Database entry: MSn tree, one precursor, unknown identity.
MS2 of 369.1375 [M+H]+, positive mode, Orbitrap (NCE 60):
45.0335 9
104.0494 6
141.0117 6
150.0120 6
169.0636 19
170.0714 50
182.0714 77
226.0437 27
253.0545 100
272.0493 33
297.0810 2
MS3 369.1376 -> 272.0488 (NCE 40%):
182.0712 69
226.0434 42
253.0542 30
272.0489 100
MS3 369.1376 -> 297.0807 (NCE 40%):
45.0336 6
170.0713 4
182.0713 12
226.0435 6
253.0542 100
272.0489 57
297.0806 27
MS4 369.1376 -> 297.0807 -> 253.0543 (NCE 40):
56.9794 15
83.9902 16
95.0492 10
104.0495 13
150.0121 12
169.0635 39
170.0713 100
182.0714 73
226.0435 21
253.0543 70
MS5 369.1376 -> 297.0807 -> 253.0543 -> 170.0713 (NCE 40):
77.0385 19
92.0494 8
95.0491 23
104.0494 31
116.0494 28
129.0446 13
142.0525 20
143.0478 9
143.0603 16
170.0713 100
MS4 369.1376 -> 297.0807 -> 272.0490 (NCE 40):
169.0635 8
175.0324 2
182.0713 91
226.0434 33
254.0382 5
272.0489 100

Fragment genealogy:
C19H21N4O2S+ -(C6H11N)-> C13H10N3O2S+
C19H21N4O2S+ -(C4H8O)-> C15H13N4OS+ -(C2H4O)-> C13H9N4S+
Suggest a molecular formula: C19H20N4O2S
Output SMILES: CC1(C)COCCN1C(=O)c1csc(-c2cnn(-c3ccccc3)c2)n1
